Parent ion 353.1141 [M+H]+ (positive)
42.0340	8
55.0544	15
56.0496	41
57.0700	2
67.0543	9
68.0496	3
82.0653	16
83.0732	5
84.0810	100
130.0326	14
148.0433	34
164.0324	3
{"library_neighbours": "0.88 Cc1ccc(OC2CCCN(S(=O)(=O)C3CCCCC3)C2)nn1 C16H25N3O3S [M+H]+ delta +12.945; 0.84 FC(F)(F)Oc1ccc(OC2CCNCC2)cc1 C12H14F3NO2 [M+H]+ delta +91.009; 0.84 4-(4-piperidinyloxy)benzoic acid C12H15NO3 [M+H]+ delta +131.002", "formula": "C14H19F3N2O3S", "diagnostic_ions": "57.0700 = butyl cation", "smiles": "CC(C)S(=O)(=O)N1CCC(COc2cccc(C(F)(F)F)n2)C1", "instrument": "Orbitrap ID-X", "collision_energy": "NCE 60%"}
